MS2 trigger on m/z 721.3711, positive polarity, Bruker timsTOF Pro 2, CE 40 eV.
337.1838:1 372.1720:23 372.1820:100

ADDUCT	[2M+Na]+
FORMULA	C20H23N5O
